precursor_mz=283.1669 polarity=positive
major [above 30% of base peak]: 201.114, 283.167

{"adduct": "[M+H]+", "formula": "C15H18N6", "precursor_ion": "C15H19N6+", "fragments": "201.114 C11H13N4+", "smiles": "n1cnc2[nH]ccc2c1N1CCCC(n2cc(C)cn2)C1", "instrument": "Orbitrap ID-X", "collision_energy": "20% (normalized)"}
